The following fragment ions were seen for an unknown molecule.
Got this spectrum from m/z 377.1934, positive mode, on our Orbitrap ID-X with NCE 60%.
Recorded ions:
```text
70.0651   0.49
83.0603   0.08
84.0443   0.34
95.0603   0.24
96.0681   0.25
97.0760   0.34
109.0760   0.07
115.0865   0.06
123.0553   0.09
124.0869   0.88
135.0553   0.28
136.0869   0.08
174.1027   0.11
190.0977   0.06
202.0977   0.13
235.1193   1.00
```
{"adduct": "[M+H]+", "formula": "C17H24N6O4", "smiles": "Cn1cncc1CC(NC(=O)C1CCC(=O)N1)C(=O)N1CCCC1C(N)=O"}
